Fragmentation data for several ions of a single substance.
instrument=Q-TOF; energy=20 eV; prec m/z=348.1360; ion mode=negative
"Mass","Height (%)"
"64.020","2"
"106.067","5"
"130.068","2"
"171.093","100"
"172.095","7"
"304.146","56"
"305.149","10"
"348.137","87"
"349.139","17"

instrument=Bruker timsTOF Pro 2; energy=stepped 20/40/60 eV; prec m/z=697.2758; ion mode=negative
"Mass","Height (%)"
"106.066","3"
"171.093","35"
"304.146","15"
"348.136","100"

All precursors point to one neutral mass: 349.1433 from 348.1360 as [M-H]-, 349.1415 from 697.2758 as [2M-H]-.
{"formula": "C20H19N3O3", "fragments": "from the [2M-H]- precursor, 348.136 C20H18N3O3-; 304.146 C19H18N3O-; 171.093 C11H11N2-; 106.066 C7H8N-", "smiles": "Cc1cccc(-n2ncc(C(=O)Nc3cccc(C(=O)O)c3C)c2C)c1"}
